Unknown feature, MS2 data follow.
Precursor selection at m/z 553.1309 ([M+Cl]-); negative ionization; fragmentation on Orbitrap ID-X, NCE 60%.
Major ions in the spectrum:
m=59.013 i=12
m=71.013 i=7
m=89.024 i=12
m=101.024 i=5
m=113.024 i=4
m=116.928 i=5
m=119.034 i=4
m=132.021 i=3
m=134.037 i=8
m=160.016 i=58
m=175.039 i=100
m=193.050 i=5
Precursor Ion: C22H30ClO14-
Diagnostic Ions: 113.024 = hexuronic-acid or hexose ring fragment; 59.013 = acetate or sugar cross-ring ion
Formula: C22H30O14
Groups: ester; phenol; alcohol; methoxy; glycoside; benzene ring
Smiles: COc1cc(C=CC(=O)OC2C(O)C(CO)OC2(CO)OC2OC(CO)C(O)C(O)C2O)ccc1O
Name: Sibiricose A5
Reported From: Polygala tenuifolia, Polygala sibirica, Polygala arillata
